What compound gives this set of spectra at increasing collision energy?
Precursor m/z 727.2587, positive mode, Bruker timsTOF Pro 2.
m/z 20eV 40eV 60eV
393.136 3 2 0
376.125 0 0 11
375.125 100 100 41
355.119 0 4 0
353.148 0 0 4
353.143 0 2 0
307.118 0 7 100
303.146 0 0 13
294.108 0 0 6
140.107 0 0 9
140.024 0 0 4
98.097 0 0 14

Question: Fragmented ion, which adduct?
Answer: [2M+Na]+
Question: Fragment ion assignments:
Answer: 98.097 C6H12N+
Question: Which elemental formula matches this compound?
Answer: C16H18F2N4O3
Question: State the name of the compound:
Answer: N-[cyclopentyl({3-[2-(difluoromethoxy)pyridin-4-yl]-1,2,4-oxadiazol-5-yl})methyl]acetamide
Question: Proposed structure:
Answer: CC(=O)NC(c1nc(-c2ccnc(OC(F)F)c2)no1)C1CCCC1
